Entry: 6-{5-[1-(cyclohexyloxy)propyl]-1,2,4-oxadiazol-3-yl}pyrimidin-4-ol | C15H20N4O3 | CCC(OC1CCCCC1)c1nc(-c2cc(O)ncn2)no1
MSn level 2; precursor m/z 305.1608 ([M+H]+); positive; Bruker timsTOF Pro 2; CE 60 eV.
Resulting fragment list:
S (> 30 %): m/z 68.0129; 137.0463; 83.0856; 138.0304; 122.0354; 96.0184; 95.0245
M (5–30 %): m/z 110.0362; 92.0263; 70.0400
W (≤ 5 %): m/z 81.0706; 82.0421; 121.0033; 79.0547; 86.0242; 67.0538; 109.0522; 136.0484
CCS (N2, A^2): 181.2
